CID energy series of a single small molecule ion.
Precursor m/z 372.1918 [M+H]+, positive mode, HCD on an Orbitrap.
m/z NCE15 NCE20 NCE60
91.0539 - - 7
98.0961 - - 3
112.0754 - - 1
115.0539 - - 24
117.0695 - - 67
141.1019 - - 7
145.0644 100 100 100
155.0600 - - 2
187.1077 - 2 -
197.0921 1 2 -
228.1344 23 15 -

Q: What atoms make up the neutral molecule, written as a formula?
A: C20H25N3O4
Q: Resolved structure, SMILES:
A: CCC1(CC)NC(=O)N(CC(=O)N(C)C(C)c2cc3ccccc3o2)C1=O
